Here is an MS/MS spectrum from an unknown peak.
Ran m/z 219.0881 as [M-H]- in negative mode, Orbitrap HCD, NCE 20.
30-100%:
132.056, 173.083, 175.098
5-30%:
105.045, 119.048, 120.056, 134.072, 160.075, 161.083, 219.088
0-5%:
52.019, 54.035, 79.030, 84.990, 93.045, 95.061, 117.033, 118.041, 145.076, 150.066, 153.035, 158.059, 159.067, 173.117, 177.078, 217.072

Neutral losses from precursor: CO2 (carbon dioxide) to 175.098; CH2O2 (formic acid (or H2O + CO)) to 173.083. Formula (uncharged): C10H12N4O2. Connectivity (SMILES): Cc1nn(C)cc1-c1ccn(CC(=O)O)n1.
